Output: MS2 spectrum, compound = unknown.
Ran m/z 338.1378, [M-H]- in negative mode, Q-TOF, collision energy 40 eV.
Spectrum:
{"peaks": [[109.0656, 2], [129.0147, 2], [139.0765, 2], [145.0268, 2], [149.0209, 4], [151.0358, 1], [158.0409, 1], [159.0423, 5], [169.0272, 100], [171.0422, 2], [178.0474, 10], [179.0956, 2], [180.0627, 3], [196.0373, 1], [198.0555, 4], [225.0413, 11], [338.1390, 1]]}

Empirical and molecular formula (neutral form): C18H20F3NO2
In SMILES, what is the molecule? O=C(CC1CCCCC1O)NCC#Cc1ccc(C(F)(F)F)cc1
So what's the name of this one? 2-[(1R,2S)-2-hydroxycyclohexyl]-N-{3-[4-(trifluoromethyl)phenyl]prop-2-yn-1-yl}acetamide
